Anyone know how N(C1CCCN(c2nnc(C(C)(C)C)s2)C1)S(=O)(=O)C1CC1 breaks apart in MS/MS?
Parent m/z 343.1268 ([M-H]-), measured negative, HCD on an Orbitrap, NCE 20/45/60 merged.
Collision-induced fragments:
343.1264; 100 <C14H23N4O2S2->
120.0118; 52 <C3H6NO2S->
105.0010; 46 <C3H5O2S->
174.0792; 27
239.1325; 12 <C11H19N4S->
63.9619; 11 <O2S->
79.9806; 9 <H2NO2S->
